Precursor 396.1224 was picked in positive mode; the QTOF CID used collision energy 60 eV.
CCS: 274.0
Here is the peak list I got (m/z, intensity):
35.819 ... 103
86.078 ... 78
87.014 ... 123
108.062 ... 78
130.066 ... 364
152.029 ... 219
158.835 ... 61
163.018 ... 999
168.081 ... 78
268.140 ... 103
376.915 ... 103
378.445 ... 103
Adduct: [M+H]+
Neutral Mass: 395.1149
Formula: C20H18ClN5O2
Smiles: Cc1c(C(=O)N2Cc3ccccc3CC2C(N)=O)nnn1-c1ccccc1Cl
Name: (3S)-2-[1-(2-chlorophenyl)-5-methyl-1H-1,2,3-triazole-4-carbonyl]-1,2,3,4-tetrahydroisoquinoline-3-carboxamide
